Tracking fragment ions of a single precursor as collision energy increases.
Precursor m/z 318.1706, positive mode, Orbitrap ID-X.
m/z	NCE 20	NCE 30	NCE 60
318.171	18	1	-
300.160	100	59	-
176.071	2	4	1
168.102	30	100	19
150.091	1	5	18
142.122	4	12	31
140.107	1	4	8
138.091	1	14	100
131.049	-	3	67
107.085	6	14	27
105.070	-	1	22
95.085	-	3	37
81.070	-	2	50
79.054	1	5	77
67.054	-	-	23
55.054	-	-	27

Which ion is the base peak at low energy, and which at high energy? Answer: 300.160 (C18H22NO3+) and 138.091 (C8H12NO+), respectively.
adduct	[M+H]+
formula	C18H23NO4
smiles	O=C(O)C(CC(=O)N1CCC2(CCOCC2)C1)c1ccccc1
